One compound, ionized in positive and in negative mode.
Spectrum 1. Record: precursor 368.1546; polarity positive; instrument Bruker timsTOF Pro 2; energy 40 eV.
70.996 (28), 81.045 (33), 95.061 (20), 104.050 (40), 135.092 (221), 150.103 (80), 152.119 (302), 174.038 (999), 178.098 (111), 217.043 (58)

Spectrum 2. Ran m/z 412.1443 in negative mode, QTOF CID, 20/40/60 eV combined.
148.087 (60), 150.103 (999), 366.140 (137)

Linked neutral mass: 367.1473 from 368.1546 as [M+H]+; 367.1461 from 412.1443 as [M+HCOO]-
Molecular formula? C19H21N5OS
Identify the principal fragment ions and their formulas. from the [M+HCOO]- precursor, 366.140 C19H20N5OS-; 150.103 C8H12N3-; 148.087 C8H10N3-
Connectivity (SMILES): c1cc(C2CCN(C(=O)NCc3csc(-c4ccccc4)n3)CC2)[nH]n1
